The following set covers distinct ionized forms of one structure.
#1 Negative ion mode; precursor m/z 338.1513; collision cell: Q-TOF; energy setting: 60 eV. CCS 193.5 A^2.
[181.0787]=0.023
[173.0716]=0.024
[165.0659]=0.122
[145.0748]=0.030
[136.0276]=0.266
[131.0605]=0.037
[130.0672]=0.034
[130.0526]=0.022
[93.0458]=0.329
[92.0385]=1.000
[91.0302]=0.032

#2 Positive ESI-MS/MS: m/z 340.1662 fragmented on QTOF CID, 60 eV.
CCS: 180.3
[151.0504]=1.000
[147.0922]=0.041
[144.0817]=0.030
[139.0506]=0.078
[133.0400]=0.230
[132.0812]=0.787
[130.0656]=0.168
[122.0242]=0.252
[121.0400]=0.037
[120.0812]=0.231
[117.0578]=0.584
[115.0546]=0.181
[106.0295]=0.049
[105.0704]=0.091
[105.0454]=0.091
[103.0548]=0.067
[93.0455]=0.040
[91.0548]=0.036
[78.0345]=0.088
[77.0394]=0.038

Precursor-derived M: 339.1586 from 338.1513 as [M-H]-, 339.1589 from 340.1662 as [M+H]+.
1. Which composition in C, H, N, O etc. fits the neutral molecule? C19H21N3O3
2. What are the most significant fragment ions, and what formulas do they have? from the [M-H]- precursor, 165.0659 C8H9N2O2-, 136.0276 C6H4N2O2-, 131.0605 C8H7N2-, 93.0458 C5H5N2-, 92.0385 C5H4N2-
3. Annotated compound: ethyl 6-(5-acetamido-1,2,3,4-tetrahydroisoquinolin-2-yl)pyridine-3-carboxylate
4. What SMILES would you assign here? CCOC(=O)c1ccc(N2CCc3c(cccc3NC(C)=O)C2)nc1
